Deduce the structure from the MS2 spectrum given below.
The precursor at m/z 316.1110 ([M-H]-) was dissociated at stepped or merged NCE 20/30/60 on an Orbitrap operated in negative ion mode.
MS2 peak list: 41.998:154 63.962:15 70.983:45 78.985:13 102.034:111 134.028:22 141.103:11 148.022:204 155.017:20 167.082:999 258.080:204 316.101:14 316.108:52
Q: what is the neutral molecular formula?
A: C16H19N3O2S
Q: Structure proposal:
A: NC(=O)C1CCCCC1NC(=O)Cc1nsc2ccccc12
